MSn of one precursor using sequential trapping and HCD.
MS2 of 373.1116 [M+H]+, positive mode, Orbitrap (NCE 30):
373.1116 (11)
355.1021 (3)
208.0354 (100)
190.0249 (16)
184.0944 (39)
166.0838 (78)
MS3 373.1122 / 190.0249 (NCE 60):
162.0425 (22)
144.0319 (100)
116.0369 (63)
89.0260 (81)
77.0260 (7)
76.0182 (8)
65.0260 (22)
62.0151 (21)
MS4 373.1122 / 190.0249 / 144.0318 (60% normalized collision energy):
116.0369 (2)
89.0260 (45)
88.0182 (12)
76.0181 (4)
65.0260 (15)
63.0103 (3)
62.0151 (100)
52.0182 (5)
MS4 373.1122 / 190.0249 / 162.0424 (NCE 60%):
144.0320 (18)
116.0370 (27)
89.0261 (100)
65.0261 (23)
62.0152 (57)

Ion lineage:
C15H16F3N4O4+, minus C7H12F3NO gives C8H4N3O3+, minus NO2 gives C8H4N2O+
Formula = C15H15F3N4O4
Smiles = O=C(c1n[nH]c2ccc([N+](=O)[O-])cc12)N1CCC(C(F)(F)F)C(CO)C1
